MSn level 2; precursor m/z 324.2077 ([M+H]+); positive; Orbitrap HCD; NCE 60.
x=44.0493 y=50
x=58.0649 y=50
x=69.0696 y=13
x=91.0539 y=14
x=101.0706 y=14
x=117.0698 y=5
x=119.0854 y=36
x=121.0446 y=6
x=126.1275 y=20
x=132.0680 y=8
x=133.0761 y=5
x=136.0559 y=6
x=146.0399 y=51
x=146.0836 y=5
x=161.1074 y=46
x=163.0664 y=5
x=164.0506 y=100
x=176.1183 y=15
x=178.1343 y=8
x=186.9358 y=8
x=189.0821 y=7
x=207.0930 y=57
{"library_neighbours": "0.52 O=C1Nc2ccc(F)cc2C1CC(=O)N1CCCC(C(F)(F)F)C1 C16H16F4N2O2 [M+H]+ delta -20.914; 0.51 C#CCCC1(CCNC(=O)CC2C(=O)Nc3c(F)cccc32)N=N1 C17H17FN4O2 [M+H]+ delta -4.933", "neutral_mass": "323.2009", "candidate_formulas": "C17H26FN3O2 (-1.5 ppm), C20H25N3O (+2.0 ppm), C19H30ClNO (-3.6 ppm); 8 CHNOPSFCl formulas within 5 ppm", "formula": "C17H26FN3O2", "diagnostic_ions": "91.0539 = benzyl/tropylium", "smiles": "CN(CCNC(=O)NCC(O)c1cccc(F)c1)C1CCCC1"}
